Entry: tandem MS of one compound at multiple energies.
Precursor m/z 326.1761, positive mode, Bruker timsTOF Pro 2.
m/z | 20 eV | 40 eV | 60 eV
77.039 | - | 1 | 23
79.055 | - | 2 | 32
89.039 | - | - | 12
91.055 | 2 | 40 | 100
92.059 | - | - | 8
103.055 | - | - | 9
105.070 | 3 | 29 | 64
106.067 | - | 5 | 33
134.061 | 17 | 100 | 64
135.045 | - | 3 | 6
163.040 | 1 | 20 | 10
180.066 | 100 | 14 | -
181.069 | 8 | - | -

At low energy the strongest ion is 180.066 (C9H10NO3+), but at high energy 91.055 (C7H7+) outgrows it.
Question: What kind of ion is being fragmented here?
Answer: [M+H]+
Question: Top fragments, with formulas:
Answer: 180.066 C9H10NO3+, 163.040 C9H7O3+, 134.061 C8H8NO+, 106.067 C7H8N+, 105.070 C8H9+, 91.055 C7H7+, 89.039 C7H5+, 79.055 C6H7+
Question: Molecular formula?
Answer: C20H23NO3
Question: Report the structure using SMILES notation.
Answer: Cc1ccccc1CC(C)(C)NC(=O)c1cccc(CC(=O)O)c1
